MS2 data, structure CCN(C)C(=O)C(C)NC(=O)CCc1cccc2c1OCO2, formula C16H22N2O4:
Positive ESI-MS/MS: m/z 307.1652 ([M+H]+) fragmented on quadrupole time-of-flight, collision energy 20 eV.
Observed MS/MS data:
high (> 30 %): m/z 220.098 248.092
mid (5–30 %): m/z 177.055
low (≤ 5 %): m/z 135.045 131.118 149.061
CCS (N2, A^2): 263.2
